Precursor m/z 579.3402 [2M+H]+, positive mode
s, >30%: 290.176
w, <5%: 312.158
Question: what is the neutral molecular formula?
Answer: C17H23NO3
Question: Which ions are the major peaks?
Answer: 290.176 C17H24NO3+
Question: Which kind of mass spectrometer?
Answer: Bruker timsTOF Pro 2
Question: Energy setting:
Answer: 20 eV
Question: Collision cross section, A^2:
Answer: 245.6
